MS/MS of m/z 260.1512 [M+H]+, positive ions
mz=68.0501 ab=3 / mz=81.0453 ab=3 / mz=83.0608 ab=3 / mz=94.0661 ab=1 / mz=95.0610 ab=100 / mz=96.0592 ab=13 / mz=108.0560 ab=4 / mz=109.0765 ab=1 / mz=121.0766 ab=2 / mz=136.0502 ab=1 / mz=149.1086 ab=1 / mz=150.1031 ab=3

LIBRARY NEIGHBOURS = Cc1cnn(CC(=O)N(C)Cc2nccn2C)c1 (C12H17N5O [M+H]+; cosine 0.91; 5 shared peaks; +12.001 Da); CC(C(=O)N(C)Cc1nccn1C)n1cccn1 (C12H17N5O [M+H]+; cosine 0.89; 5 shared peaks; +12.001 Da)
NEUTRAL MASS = 259.1433
FORMULA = C13H17N5O
FRAGMENTS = 150.1031 C8H12N3+; 108.0560 C5H6N3+; 95.0610 C5H7N2+; 83.0608 C4H7N2+; 81.0453 C4H5N2+
RDBE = 8
GROUPS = amide; pyrazole
SMILES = n1(CC(=O)Nc2cnn(CC3CC3)c2)cc(C)cn1
INSTRUMENT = Bruker timsTOF Pro 2
COLLISION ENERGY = 40 eV
CCS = 167.5
